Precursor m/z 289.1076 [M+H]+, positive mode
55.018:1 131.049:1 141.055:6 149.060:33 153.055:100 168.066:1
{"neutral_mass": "288.0998", "formula": "C16H16O5", "rdbe": "9", "np_class": "Shikimates and Phenylpropanoids / Flavonoids / Chalcones", "smiles": "COc1cc(O)cc(O)c1CCC(=O)c1ccc(O)cc1", "name": "Loureirin D", "reported_from": "Dracaena cochinchinensis", "instrument": "Orbitrap ID-X", "collision_energy": "NCE 20%"}
